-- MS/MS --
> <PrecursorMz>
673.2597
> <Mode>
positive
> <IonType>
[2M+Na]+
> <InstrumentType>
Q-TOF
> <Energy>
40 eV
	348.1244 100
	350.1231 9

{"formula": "C16H23NO4S", "precursor_ion": "C32H46N2NaO8S2+", "fragments": "348.1244 C16H23NNaO4S+"}
